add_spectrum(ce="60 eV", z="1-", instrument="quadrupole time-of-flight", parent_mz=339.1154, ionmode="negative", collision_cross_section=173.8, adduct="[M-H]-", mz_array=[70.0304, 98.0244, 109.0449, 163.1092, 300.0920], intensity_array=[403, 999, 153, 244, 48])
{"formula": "C19H17FN2O3", "precursor_ion": "C19H16FN2O3-", "smiles": "C1(=O)CC(Cc2ccc(NC(=O)c3cc(F)ccc3C)cc2)C(=O)N1", "name": "N-{4-[(2,5-dioxopyrrolidin-3-yl)methyl]phenyl}-5-fluoro-2-methylbenzamide"}
